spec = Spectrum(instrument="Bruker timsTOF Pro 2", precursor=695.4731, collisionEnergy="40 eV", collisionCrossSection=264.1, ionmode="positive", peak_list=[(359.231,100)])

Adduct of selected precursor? [2M+Na]+. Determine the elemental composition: C19H32N2O3. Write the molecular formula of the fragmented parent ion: C38H64N4NaO6+. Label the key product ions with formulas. 359.231 C19H32N2NaO3+.
